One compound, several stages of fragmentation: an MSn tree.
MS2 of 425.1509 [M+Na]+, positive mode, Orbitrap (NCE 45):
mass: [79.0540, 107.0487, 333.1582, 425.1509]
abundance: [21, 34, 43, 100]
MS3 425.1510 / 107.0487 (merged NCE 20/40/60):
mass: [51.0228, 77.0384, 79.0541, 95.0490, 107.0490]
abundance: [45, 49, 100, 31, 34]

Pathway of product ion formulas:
C21H26N2NaO4S+, minus C14H19N2NaO3S gives C7H7O+
1. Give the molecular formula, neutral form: C21H26N2O4S
2. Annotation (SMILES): C(CCC)Oc1ccc(C(=O)Nc2cc(N3CCCS3(=O)=O)ccc2C)cc1
